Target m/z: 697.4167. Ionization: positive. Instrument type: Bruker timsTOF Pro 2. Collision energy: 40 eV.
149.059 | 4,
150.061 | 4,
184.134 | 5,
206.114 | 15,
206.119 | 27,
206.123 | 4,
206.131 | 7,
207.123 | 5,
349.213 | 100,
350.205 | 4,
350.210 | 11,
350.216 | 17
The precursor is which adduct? [2M+H]+. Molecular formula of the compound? C19H28N2O4. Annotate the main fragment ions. 349.213 C19H29N2O4+; 206.119 C12H16NO2+; 184.134 C10H18NO2+. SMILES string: N(C(=O)C(C)(C)NCc1ccc(C(=O)OC)cc1)C1CCC(O)CC1.
